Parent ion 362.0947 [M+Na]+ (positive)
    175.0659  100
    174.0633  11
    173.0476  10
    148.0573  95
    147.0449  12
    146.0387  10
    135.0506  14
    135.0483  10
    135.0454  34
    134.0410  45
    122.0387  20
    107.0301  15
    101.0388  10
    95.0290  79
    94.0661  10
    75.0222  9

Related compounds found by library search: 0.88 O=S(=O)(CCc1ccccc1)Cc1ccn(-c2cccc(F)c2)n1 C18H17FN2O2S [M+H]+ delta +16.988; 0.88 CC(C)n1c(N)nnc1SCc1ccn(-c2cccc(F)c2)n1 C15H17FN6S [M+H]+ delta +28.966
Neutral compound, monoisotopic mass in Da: 339.1053
From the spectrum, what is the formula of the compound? C15H18FN3O3S
Connectivity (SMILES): CCNC(=O)CCS(=O)(=O)Cc1ccn(-c2cccc(F)c2)n1
MS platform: Bruker timsTOF Pro 2
CE: 60 eV
Collision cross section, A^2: 178.9
